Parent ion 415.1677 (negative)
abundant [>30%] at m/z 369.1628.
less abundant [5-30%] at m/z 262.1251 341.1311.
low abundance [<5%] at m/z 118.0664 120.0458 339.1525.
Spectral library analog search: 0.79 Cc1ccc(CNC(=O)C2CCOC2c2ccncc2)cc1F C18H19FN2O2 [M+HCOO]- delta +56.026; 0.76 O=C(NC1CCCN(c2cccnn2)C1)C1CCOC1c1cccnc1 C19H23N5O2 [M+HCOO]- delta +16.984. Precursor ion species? [M+HCOO]-. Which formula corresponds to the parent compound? C21H23FN2O3. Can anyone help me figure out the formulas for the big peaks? 369.1628 C21H22FN2O3-; 341.1311 C19H18FN2O3-; 262.1251 C15H17FNO2-; 120.0458 C7H6NO-; 118.0664 C8H8N-. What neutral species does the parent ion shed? CH2O2 (formic acid from the adduct) to 369.1628. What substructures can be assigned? amide; benzene ring; pyridine; aryl fluoride. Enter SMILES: O=C(NC1CCOC(c2ccc(F)cc2)C1)C1CCOC1c1cccnc1. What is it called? (2S,3S)-N-[2-(4-fluorophenyl)oxan-4-yl]-2-(pyridin-3-yl)oxolane-3-carboxamide. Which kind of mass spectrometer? Bruker timsTOF Pro 2. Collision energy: stepped 20/40/60 eV. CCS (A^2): 197.7.
